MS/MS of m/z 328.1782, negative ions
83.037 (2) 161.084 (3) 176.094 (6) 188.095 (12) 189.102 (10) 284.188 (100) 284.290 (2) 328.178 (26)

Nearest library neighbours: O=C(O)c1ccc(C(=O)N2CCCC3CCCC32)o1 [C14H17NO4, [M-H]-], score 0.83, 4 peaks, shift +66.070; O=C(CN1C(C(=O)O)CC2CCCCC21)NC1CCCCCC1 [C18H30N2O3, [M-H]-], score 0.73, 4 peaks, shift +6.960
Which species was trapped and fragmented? [M-H]-
What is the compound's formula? C17H23N5O2
Which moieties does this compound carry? carboxylic acid, pyrrolidine, pyrimidine
Predicted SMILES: c1(N2CC3CCCCC3(C(=O)O)C2)cc(CCC)nc2ncnn12
Record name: rac-(3aR,7aR)-2-{5-propyl-[1,2,4]triazolo[1,5-a]pyrimidin-7-yl}-octahydro-1H-isoindole-3a-carboxylic acid
MS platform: Bruker timsTOF Pro 2
Collision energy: 20/40/60 eV combined
Collision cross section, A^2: 189.2
